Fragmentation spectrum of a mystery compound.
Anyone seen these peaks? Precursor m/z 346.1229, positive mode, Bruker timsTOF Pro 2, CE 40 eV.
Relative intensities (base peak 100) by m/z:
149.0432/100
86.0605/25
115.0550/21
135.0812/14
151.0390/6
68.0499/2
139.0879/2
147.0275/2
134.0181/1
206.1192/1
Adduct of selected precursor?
[M+H]+
Monoisotopic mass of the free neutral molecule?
345.1147
Determine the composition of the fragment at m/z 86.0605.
C4H8NO+
Q: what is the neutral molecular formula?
C17H19N3O3S
Structure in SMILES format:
OC1CC(c2nc(C)no2)N(C(=O)C2SCCc3ccccc32)C1
